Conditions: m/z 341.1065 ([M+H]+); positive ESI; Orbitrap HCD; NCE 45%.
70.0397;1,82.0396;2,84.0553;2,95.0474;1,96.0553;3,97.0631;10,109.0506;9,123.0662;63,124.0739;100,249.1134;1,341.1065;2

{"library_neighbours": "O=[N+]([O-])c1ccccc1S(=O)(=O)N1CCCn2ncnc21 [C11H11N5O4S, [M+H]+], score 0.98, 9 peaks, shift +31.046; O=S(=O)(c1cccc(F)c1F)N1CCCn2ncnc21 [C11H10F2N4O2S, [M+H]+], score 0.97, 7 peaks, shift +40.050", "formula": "C17H16N4O2S", "fragments": "124.0739 C5H8N4+; 123.0662 C5H7N4+; 97.0631 C4H7N3+", "rdbe": "12", "smiles": "O=S(=O)(c1cccc(-c2ccccc2)c1)N1CCCn2ncnc21"}
